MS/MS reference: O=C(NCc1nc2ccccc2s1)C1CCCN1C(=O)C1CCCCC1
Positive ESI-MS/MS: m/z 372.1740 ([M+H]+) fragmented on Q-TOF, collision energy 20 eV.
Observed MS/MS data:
(70.0652, 8) = C4H8N+ | (180.1386, 77) = C11H18NO+ | (208.1335, 100) = C12H18NO2+ | (262.1015, 12) = C13H16N3OS+
(354.1643, 13) = C20H24N3OS+ | (372.1741, 60) = C20H26N3O2S+
